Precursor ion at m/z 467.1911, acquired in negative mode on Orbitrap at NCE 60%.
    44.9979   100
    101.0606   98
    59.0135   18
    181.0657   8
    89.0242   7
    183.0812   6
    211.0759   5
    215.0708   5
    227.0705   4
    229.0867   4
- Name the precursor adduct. [M+HCOO]-
- Monoisotopic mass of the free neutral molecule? 422.1941
- Possible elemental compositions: C21H25F3N4O2 (-0.2 ppm), C12H32Cl2N8O4 (+1.3 ppm), C22H29F2N2O2P (-1.4 ppm), C22H30O8 (-2.8 ppm); 68 CHNOPSFCl formulas within 5 ppm
- Which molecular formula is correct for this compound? C22H30O8
- What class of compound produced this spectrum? Prenol lipids / Terpene lactones
- Tentative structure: C=C1C(=O)OC2C=C(CO)CCC=C(CO)C(OC(C)=O)C(OC(=O)C(C)CC)C12
